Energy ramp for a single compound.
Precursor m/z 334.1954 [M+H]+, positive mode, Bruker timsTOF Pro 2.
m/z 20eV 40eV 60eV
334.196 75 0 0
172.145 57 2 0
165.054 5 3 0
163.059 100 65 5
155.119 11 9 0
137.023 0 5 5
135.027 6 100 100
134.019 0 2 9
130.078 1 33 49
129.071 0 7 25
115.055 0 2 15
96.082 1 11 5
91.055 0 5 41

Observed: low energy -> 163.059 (C10H11S+) base peak; high energy -> 135.027 (C8H7S+) base peak.
{"fragments": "172.145 C8H18N3O+, 163.059 C10H11S+, 155.119 C8H15N2O+, 135.027 C8H7S+, 130.078 C10H10+, 129.071 C10H9+, 115.055 C9H7+, 96.082 C6H10N+", "formula": "C18H27N3OS", "name": "N-methyl-2-{4-[(2,3,4,5-tetrahydro-1-benzothiepin-5-yl)amino]piperidin-1-yl}acetamide", "smiles": "c1ccc2c(c1)C(NC1CCN(CC(=O)NC)CC1)CCCS2"}
